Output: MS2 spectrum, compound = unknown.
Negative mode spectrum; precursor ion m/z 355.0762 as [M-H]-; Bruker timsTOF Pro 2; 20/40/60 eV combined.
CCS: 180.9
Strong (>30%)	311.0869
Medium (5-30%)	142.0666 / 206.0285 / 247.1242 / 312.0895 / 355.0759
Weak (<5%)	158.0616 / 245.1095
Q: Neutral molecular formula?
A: C18H16N2O4S
Q: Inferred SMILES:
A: c1(S(=O)(=O)Nc2cccc(CC(=O)O)c2)ccc(C)c2ncccc12
